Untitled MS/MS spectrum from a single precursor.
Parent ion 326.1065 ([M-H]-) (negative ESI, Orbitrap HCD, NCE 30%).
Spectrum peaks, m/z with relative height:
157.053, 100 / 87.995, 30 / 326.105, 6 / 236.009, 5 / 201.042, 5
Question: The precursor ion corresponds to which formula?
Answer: C18H17ClN3O-
Question: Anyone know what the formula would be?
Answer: C18H18ClN3O
Question: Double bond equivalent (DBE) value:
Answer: 11
Question: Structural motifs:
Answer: amide, benzene ring, pyrazole, aryl chloride
Question: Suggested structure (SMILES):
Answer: c1(Cl)c(CCC)nn(C)c1C(=O)Nc1ccc2ccccc2c1
Question: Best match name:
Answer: 4-chloro-1-methyl-N-(2-naphthyl)-3-propyl-1H-pyrazole-5-carboxamide
